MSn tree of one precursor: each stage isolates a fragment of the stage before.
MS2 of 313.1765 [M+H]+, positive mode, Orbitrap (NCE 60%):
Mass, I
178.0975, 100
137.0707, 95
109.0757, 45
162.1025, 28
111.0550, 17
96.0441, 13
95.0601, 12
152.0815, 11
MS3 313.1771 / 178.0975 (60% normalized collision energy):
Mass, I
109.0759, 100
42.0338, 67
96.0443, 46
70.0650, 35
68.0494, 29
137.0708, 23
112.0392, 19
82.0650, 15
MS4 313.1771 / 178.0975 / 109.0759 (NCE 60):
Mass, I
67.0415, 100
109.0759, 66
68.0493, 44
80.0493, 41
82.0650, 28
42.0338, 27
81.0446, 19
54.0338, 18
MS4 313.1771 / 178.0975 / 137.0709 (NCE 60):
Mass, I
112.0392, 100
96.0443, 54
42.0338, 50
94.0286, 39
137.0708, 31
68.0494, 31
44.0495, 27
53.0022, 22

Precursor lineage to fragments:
C16H21N6O+, minus C7H9N3 gives C9H12N3O+, minus C2H3N gives C7H9N2O+
1. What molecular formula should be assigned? C16H20N6O
2. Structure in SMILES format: COc1cc(N2CCN(c3ccnc(C4CC4)n3)CC2)ncn1
